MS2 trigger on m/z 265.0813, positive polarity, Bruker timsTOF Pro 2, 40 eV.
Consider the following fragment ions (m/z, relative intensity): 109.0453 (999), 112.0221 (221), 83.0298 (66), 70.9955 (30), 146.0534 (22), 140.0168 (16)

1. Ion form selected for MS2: [M+H]+
2. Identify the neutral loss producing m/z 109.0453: C6H8N2OS
3. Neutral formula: C13H13FN2OS
4. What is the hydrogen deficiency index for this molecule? 8
5. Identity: N-[(4-fluorophenyl)methyl]-2-(2-methyl-1,3-thiazol-4-yl)acetamide
6. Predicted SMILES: Cc1nc(CC(=O)NCc2ccc(F)cc2)cs1
